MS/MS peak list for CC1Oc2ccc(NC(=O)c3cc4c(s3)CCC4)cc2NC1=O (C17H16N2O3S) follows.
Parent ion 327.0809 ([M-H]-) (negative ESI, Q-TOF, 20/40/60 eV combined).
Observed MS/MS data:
121.0116|4 C7H5S-, 123.0277|62 C7H7S-, 149.0358|9 C7H5N2O2-, 159.0205|4 C8H3N2O2-, 160.0402|12 C9H6NO2-, 161.0357|4 C8H5N2O2-, 175.0155|4 C8H3N2O3-, 175.0519|17 C9H7N2O2-, 203.0468|84 C10H7N2O3-, 271.0554|42 C14H11N2O2S-, 284.0753|13 C16H14NO2S-, 327.0813|100 C17H15N2O3S-
